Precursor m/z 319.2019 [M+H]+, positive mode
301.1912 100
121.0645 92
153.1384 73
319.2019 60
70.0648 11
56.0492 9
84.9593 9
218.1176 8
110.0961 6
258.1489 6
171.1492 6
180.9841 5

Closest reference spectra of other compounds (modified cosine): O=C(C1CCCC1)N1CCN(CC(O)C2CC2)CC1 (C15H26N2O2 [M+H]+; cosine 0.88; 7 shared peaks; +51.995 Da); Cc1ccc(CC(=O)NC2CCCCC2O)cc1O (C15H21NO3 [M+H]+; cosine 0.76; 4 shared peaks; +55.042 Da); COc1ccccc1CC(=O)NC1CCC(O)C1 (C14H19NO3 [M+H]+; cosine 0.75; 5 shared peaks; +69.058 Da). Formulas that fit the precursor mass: C18H26N2O3 (+0.9 ppm), C8H24F2N8O3 (+2.1 ppm), C16H31O4P (-4.3 ppm), C17H31ClO3 (-4.9 ppm); 10 CHNOPSFCl formulas within 5 ppm. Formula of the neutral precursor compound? C18H26N2O3. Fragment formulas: 301.1912 C18H25N2O2+, 153.1384 C9H17N2+, 121.0645 C8H9O+, 70.0648 C4H8N+, 56.0492 C3H6N+. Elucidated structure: COc1ccc(CC(=O)N2CCN(CC(O)C3CC3)CC2)cc1. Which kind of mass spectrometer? Orbitrap ID-X. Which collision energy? stepped or merged NCE 20/30/60.
